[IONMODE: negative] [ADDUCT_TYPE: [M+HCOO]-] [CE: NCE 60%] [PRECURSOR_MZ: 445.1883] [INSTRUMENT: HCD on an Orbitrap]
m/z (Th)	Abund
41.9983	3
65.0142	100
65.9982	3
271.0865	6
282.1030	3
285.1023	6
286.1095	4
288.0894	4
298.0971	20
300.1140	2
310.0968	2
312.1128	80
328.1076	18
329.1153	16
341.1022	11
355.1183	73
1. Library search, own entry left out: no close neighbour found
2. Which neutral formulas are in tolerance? C24H24N4O2 (+0.4 ppm), C11H23F3N10O3 (-1.4 ppm), C16H34ClN2O5P (+1.8 ppm), C14H30F2N6OS2 (+2.6 ppm), C19H24F4N4O (+3.7 ppm); 53 CHNOPSFCl formulas within 5 ppm
3. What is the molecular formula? C24H24N4O2
4. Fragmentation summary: 355.1183 C21H15N4O2-, 312.1128 C20H14N3O-, 65.0142 C3HN2-
5. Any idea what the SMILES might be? CC(C)C1(c2cc(CO)cc(-c3ccccc3)c2)C(C#N)=C(N)Oc2n[nH]c(C)c21
6. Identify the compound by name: SHIN1
